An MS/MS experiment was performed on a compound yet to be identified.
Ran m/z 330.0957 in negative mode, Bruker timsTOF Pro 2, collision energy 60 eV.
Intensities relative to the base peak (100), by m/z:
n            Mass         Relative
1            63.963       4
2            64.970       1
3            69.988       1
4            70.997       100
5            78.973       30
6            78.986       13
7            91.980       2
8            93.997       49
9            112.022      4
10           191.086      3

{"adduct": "[M-H]-", "formula": "C13H21N3O3S2", "groups": "amide; sulfonamide; piperidine; thiazole", "smiles": "C1(CNS(C)(=O)=O)CCCCN1C(=O)c1sc(C)nc1C"}
